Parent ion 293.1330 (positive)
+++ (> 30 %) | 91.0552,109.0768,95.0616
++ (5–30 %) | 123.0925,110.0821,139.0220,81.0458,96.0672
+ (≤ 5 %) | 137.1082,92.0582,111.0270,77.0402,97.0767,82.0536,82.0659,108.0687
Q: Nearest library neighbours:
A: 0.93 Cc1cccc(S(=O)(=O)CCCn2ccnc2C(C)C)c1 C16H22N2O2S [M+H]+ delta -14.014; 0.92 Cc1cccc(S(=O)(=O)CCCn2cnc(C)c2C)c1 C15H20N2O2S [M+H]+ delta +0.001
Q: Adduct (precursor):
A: [M+H]+
Q: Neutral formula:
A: C15H20N2O2S
Q: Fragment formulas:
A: 109.0768 C6H9N2+; 95.0616 C5H7N2+; 91.0552 C7H7+
Q: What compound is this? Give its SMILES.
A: CCc1nccn1CCCS(=O)(=O)c1ccc(C)cc1
Q: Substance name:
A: 2-ethyl-1-[3-(4-methylbenzenesulfonyl)propyl]-1H-imidazole
Q: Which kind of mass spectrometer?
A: Bruker timsTOF Pro 2
Q: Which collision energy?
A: 60 eV
